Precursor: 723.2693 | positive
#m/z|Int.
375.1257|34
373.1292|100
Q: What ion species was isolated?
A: [2M+Na]+
Q: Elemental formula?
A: C18H23ClN2O3
Q: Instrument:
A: Bruker timsTOF Pro 2
Q: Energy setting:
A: 20 eV
Q: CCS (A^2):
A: 260.2
